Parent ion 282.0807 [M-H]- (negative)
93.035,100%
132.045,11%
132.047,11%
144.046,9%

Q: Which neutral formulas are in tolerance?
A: C13H17NO4S (+0.5 ppm), C11H14FN5OS (-8.2 ppm), C10H19Cl2N3O2 (+9.0 ppm); 28 CHNOPSFCl formulas within 10 ppm
Q: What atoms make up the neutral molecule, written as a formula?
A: C13H17NO4S
Q: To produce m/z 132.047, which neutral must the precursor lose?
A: C8H6O3
Q: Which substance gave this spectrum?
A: 2-[(2-methoxyphenyl)formamido]-4-(methylsulfanyl)butanoic acid
Q: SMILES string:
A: COc1ccccc1C(=O)NC(CCSC)C(=O)O
Q: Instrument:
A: Bruker timsTOF Pro 2
Q: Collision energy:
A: 60 eV
Q: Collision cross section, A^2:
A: 168.4
